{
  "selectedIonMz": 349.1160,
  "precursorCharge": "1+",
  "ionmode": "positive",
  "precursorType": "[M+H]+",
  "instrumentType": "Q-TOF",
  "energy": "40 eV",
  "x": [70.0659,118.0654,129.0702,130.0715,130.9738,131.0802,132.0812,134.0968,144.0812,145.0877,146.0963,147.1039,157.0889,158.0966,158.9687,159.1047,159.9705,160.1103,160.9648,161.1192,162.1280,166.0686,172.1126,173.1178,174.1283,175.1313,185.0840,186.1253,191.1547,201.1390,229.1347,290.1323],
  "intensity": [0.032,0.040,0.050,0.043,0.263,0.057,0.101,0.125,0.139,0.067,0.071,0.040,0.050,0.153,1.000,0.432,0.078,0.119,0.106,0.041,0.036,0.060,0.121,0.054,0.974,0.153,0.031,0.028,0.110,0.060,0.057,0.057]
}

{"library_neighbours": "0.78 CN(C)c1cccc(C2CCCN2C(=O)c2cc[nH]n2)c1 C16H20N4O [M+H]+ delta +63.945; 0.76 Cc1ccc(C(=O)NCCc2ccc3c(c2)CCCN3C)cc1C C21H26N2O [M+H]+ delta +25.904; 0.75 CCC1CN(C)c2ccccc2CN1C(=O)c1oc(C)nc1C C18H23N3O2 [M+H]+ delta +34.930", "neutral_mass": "348.1079", "formula": "C16H20N4OS2", "precursor_ion": "C16H21N4OS2+", "fragments": "174.1283 C12H16N+, 159.1047 C11H13N+, 158.9687 C4H3N2OS2+", "groups": "amide, aniline nitrogen, thioether, benzene ring, pyrrolidine", "smiles": "CN(C)c1cccc(C2CCCN2C(=O)CSc2nncs2)c1"}
